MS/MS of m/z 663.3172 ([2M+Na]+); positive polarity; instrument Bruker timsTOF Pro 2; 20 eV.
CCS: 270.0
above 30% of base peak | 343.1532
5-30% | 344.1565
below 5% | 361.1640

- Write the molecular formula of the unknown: C19H20N4O
